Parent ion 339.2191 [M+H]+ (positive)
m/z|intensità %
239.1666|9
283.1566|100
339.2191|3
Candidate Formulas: C17H27FN4O2 (+0.1 ppm), C17H35FOS2 (+1.4 ppm), C18H31N2O2P (-1.5 ppm), C10H27FN10S (-2.0 ppm); 13 CHNOPSFCl formulas within 5 ppm
Formula: C17H27FN4O2
Precursor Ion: C17H28FN4O2+
Smiles: CC(C)c1ncnc(N(C)CC2CN(C(=O)OC(C)(C)C)C2)c1F
Instrument: Orbitrap ID-X
Collision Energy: 20% (normalized)
